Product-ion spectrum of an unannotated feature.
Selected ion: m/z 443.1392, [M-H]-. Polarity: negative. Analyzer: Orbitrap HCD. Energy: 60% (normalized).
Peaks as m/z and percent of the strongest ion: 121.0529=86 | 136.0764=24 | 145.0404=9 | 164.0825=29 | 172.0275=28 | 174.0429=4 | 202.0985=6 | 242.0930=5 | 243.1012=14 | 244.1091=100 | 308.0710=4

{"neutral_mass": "444.1467", "precursor_ion": "C21H23N4O5S-", "fragments": "308.0710 C13H14N3O4S-; 244.1091 C13H14N3O2-; 242.0930 C13H12N3O2-; 202.0985 C11H12N3O-; 164.0825 C8H10N3O-; 136.0764 C8H10NO-", "formula": "C21H24N4O5S", "rdbe": "12", "groups": "amide, methoxy, aniline nitrogen, sulfonamide, benzene ring, pyrrolidine, furan", "name": "N-(4-METHOXY-2-METHYLPHENYL)-2-METHYL-5-[4-(PYRROLIDINE-1-CARBONYL)-1H-PYRAZOL-5-YL]FURAN-3-SULFONAMIDE", "smiles": "COc1ccc(NS(=O)(=O)c2cc(-c3[nH]ncc3C(=O)N3CCCC3)oc2C)c(C)c1"}
